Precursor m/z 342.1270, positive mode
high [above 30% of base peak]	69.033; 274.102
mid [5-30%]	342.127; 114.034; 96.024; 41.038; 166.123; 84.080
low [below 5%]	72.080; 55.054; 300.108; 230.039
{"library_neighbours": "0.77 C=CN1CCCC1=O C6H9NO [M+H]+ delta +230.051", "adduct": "[M+H]+", "neutral_mass": "341.1209", "formula": "C15H20FN3O3S", "fragments": "274.102 C11H17FN3O2S+; 96.024 C5H3FN+; 69.033 C4H5O+", "smiles": "CC1(C)CN(C(=O)C2CC2)CCN1S(=O)(=O)c1cncc(F)c1", "name": "4-cyclopropanecarbonyl-1-[(5-fluoropyridin-3-yl)sulfonyl]-2,2-dimethylpiperazine", "instrument": "Orbitrap ID-X", "collision_energy": "NCE 20/30/60 merged"}
